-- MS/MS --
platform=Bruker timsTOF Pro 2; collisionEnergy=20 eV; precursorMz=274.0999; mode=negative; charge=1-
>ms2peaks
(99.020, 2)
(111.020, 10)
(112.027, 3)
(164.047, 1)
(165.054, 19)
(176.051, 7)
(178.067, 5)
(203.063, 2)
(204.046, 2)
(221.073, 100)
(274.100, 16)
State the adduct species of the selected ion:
[M-H]-
Identify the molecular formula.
C14H14FN3O2
Structure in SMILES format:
C(c1cccc(F)c1)C1NC(=O)C(CCC#N)NC1=O
Q: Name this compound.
3-{5-[(3-fluorophenyl)methyl]-3,6-dioxopiperazin-2-yl}propanenitrile
